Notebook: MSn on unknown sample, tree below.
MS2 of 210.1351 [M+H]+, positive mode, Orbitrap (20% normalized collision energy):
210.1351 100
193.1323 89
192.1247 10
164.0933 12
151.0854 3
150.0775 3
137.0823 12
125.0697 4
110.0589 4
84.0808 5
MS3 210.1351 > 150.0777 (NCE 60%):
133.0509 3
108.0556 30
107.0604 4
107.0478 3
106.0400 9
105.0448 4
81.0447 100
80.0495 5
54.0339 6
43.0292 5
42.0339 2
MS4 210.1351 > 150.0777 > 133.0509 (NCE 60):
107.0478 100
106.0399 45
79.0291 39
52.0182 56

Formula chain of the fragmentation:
C9H16N5O+ -(C3H8O)-> C6H8N5+ -(H3N)-> C6H5N4+
From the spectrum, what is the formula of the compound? C9H15N5O. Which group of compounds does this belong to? Amines. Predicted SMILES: N=c1nc(N2CCCCC2)cc(N)n1O. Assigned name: minoxidil.
